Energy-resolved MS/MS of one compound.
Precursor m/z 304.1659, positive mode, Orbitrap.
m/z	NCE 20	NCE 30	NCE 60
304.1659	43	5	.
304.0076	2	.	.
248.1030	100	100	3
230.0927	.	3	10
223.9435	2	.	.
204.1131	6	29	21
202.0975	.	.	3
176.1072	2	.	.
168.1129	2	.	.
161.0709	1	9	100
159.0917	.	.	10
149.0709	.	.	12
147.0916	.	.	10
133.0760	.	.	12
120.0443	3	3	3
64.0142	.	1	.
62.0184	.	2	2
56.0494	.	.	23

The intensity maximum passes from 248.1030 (C12H14N3O3+) at low energy to 161.0709 (C9H9N2O+) at high energy.
Ion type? [M+H]+. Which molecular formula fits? C16H21N3O3. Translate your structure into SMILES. O=C(OC(C)(C)C)N1CCC2(CC1)C(=O)Nc1ncccc12.
